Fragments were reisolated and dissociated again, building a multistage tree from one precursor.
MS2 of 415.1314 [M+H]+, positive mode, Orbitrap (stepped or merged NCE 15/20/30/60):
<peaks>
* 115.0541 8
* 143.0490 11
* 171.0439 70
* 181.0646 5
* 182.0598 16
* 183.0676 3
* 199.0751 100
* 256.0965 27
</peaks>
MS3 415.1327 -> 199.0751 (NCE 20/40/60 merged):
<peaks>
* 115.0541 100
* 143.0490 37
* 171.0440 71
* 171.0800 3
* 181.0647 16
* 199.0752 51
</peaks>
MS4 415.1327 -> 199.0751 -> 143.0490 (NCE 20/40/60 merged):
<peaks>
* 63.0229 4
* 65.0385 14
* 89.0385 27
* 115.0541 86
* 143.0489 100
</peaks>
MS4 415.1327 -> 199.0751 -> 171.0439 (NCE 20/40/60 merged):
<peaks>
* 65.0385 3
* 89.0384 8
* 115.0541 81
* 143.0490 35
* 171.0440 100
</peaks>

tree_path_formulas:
C21H23N2O5S+ -(C8H12N2O3S)-> C13H11O2+ -(C3H4O)-> C10H7O+
C21H23N2O5S+ -(C8H12N2O3S)-> C13H11O2+ -(C2H4)-> C11H7O2+
FORMULA: C21H22N2O5S
CLASS: Amino acids, peptides, and analogues
SMILES: CCOc1ccc2ccccc2c1C(=O)NC1C(=O)N2C1SC(C)(C)C2C(=O)O
NAME: nafcillin
